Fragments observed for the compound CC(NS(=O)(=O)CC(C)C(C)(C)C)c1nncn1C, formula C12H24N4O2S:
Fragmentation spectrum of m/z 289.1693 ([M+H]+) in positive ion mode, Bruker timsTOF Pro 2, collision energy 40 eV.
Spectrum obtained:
84.056: 999 | 110.072: 685 | 111.067: 21 | 173.050: 28
CCS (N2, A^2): 171.4
